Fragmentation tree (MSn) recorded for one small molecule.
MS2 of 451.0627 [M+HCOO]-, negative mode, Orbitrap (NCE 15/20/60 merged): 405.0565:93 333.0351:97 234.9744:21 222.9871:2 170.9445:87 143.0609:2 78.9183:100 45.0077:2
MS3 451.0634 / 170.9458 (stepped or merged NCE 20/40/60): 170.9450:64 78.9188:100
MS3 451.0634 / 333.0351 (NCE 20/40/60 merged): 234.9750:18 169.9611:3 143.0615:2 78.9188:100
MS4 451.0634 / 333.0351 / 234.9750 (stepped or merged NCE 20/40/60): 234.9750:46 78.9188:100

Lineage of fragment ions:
C18H20BrN4O5-, minus C12H16N4O4 gives C6H4BrO-
C18H20BrN4O5-, minus C4H6O4 gives C14H14BrN4O-
From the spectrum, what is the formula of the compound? C17H19BrN4O3
Report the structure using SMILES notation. CC(Oc1ccc(Br)cc1)C(=O)Nc1cnn(CC(=O)NC2CC2)c1
